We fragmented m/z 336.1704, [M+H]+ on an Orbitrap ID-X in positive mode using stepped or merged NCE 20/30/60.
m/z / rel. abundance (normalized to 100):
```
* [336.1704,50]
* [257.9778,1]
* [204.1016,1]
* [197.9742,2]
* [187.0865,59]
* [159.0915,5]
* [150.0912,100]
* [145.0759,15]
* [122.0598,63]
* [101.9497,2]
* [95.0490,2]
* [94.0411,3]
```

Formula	C20H21N3O2
Smiles	CCOc1ccc(N2CC(c3nc4ccc(C)cc4[nH]3)CC2=O)cc1
